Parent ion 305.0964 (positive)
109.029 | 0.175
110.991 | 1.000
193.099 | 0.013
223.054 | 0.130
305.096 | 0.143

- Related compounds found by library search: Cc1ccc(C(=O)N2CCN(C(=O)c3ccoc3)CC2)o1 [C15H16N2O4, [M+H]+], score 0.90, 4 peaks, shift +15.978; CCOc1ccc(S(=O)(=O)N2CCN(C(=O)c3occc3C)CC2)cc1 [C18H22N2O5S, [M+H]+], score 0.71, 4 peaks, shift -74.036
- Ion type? [M+H]+
- Molecular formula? C15H16N2O3S
- Assigned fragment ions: 223.054 C10H11N2O2S+; 110.991 C5H3OS+; 109.029 C6H5O2+
- Sum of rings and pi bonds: 9
- Moieties: amide, piperazine, furan, thiophene
- What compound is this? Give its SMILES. Cc1ccc(C(=O)N2CCN(C(=O)c3ccsc3)CC2)o1
- MS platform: Bruker timsTOF Pro 2
- Collision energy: 20 eV
- CCS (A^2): 172.1
